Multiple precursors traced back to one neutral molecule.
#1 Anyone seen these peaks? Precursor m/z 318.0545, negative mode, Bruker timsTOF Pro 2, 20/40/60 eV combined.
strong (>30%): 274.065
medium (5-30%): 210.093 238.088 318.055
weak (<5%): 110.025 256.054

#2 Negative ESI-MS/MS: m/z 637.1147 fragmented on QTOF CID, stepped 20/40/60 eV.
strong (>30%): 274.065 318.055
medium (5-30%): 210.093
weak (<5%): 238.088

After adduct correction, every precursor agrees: 319.0618 from 318.0545 as [M-H]-; 319.0610 from 637.1147 as [2M-H]-.
- So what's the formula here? C16H14ClNO4
- Assign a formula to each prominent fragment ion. from the [M-H]- precursor, 274.065 C15H13ClNO2-; 238.088 C15H12NO2-; 210.093 C14H12NO-; 110.025 C5H4NO2-
- SMILES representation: O=C(O)c1coc(C(=O)NCC2(c3ccccc3Cl)CC2)c1
- Give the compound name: 5-({[1-(2-chlorophenyl)cyclopropyl]methyl}carbamoyl)furan-3-carboxylic acid
